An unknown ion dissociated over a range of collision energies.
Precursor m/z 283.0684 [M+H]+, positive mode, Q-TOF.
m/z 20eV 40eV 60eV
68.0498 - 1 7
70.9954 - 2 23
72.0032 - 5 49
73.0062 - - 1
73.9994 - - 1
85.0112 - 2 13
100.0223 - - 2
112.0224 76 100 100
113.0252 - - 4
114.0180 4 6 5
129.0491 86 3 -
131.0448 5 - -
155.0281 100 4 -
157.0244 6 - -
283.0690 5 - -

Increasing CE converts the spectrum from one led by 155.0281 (C6H7N2OS+) to one led by 112.0224 (C5H6NS+).
1. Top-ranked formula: C11H14N4OS2
2. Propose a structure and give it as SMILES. Cc1csc(CNC(=O)NCc2nc(C)cs2)n1
